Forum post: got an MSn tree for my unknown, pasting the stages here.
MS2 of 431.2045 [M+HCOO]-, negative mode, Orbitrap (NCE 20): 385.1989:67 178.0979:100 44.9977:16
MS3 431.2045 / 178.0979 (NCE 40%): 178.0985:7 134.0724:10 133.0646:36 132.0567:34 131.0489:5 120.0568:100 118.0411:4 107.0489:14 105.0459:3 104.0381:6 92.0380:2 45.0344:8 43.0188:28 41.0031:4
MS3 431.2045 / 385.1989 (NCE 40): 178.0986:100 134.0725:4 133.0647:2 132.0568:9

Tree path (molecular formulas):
C20H27N6O5-, minus C11H15N3O4 gives C9H12N3O-
C20H27N6O5-, minus CH2O2 gives C19H25N6O3-
Q: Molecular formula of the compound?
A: C19H26N6O3
Q: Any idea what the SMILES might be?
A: c1(NC(=O)NC2CCCOC2c2cnn(C)c2)ccc(N2CCOCC2)nc1
